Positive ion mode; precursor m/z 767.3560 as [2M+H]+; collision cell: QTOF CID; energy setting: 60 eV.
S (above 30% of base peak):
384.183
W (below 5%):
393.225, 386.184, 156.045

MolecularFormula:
C23H21N5O
Enter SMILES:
n1cccc2cccc(C(=O)Nc3ccc(-c4nnc5n4CCCCC5)cc3)c12
Name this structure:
N-(4-{5H,6H,7H,8H,9H-[1,2,4]triazolo[4,3-a]azepin-3-yl}phenyl)quinoline-8-carboxamide
